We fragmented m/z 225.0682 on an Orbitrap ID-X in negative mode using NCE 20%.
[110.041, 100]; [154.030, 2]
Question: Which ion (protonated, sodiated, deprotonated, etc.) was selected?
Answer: [M-H]-
Question: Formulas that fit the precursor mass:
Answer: C10H11FN2O3 (+0.5 ppm), C7H16Cl2N4 (+1.2 ppm), C6H10N8S (+2.5 ppm), C12H15ClO2 (-2.6 ppm), C5H12ClFN6O (+4.3 ppm); 8 CHNOPSFCl formulas within 5 ppm
Question: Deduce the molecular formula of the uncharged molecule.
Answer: C10H11FN2O3
Question: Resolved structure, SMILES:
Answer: c1ccc(F)c(C(=O)O)c1NC(=O)NCC
